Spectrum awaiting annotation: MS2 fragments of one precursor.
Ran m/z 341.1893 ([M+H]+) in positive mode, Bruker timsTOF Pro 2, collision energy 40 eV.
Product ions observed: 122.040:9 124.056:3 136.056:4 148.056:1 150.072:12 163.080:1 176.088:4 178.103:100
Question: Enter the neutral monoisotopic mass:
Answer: 340.1812
Question: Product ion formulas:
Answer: 178.103 C11H13FN+; 176.088 C11H11FN+; 150.072 C9H9FN+; 136.056 C8H7FN+; 124.056 C7H7FN+; 122.040 C7H5FN+
Question: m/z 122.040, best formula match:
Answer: C7H5FN+
Question: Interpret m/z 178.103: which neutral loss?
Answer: C7H9N5
Question: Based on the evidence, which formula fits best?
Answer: C18H21FN6
Question: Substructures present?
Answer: aniline nitrogen, benzene ring, piperidine, pyrimidine, aryl fluoride
Question: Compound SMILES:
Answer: CCc1cc(NC2CCCN(c3ccccc3F)C2)n2ncnc2n1
Question: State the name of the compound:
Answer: N-{5-ethyl-[1,2,4]triazolo[1,5-a]pyrimidin-7-yl}-1-(2-fluorophenyl)piperidin-3-amine
